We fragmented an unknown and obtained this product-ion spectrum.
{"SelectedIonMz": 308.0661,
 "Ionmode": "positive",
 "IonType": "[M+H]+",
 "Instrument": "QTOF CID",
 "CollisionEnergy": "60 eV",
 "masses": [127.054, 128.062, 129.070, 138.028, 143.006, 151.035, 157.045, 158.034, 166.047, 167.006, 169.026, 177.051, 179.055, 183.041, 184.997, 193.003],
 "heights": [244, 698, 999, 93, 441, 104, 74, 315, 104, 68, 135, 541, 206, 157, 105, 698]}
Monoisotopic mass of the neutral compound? 307.0587. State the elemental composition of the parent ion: C13H14ClF3NO2+. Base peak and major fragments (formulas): 193.003 C8H5ClF3+; 183.041 C10H6F3+; 177.051 C11H7F2+; 169.026 C9H4F3+; 143.006 C7H5ClF+; 129.070 C10H9+; 128.062 C10H8+; 127.054 C10H7+. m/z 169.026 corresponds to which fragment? C9H4F3+. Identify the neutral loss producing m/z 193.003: C5H9NO2. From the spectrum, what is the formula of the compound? C13H13ClF3NO2. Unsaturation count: 6. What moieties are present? amide, alcohol, benzene ring, trifluoromethyl, aryl chloride. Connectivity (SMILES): O=C(CO)NCC1(c2cc(C(F)(F)F)ccc2Cl)CC1.
